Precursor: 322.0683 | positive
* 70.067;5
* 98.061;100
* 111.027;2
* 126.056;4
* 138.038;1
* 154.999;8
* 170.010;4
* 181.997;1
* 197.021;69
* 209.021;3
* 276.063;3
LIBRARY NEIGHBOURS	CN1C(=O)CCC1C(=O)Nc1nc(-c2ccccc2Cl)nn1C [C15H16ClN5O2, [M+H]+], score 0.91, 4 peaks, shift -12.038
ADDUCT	[M+H]+
NEUTRAL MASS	321.0606
CANDIDATE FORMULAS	C14H15N3O2S2 (+1.4 ppm), C8H13Cl2N9O (-3.1 ppm), C11H19ClF3NS2 (+3.3 ppm), C10H15N3O7S (-6.4 ppm); 74 CHNOPSFCl formulas within 10 ppm
FORMULA	C14H15N3O2S2
FRAGMENTS	197.021 C8H9N2S2+, 126.056 C6H8NO2+, 98.061 C5H8NO+, 70.067 C4H8N+
SMILES	Cc1ccc(-c2csc(NC(=O)CN3CCCC3=O)n2)s1
INSTRUMENT	Bruker timsTOF Pro 2
COLLISION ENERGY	40 eV
CCS	174.1
